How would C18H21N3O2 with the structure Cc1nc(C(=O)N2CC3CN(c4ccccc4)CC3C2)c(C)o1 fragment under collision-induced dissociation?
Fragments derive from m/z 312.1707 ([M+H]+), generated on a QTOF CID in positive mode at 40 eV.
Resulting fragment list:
82.0288:12[C4H4NO+] 96.0448:3[C5H6NO+] 106.0659:3[C7H8N+] 110.0603:3[C6H8NO+] 120.0814:12[C8H10N+] 124.0398:100[C6H6NO2+] 126.0553:9[C6H8NO2+] 144.0811:4[C10H10N+] 156.0812:4[C11H10N+] 158.0975:6[C11H12N+]
Collision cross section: 169.4
